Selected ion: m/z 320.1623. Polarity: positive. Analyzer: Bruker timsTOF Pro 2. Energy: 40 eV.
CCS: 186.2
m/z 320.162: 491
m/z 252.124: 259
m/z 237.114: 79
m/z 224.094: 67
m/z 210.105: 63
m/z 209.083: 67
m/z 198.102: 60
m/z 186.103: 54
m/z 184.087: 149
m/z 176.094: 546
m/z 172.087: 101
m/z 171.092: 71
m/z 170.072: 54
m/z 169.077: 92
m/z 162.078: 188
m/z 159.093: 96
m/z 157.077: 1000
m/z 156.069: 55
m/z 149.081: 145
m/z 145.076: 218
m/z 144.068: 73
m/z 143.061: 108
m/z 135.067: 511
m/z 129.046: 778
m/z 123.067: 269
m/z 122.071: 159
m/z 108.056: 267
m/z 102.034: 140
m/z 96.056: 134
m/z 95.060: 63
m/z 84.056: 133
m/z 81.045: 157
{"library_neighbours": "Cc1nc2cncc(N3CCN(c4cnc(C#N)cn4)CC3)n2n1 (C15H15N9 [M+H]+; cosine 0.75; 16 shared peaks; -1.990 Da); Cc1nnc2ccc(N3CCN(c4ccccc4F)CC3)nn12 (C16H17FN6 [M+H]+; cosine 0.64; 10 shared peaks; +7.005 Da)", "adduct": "[M+H]+", "candidate_formulas": "C17H17N7 (+1.5 ppm), C9H21N9O2S (+3.5 ppm), C13H25N3O4S (-4.9 ppm), C14H23F2N3OS (+6.4 ppm), C13H25ClF3NO2 (+7.6 ppm); 33 CHNOPSFCl formulas within 10 ppm", "formula": "C17H17N7", "rdbe": "13", "smiles": "Cc1nc2cncc(N3CCN(c4ccc(C#N)cc4)CC3)n2n1", "name": "4-(4-{2-methyl-[1,2,4]triazolo[1,5-a]pyrazin-5-yl}piperazin-1-yl)benzonitrile"}
